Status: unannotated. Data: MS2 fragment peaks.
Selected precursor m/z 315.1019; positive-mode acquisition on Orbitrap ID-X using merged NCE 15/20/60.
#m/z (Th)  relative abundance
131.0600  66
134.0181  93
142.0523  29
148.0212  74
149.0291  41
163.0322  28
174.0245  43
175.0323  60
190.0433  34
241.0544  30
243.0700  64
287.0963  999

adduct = [M+H]+
formula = C14H14N6OS
groups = benzene ring, morpholine, thiazole
smiles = c1cc(-c2csc(N3CCOCC3)n2)cc(-n2cnnn2)c1
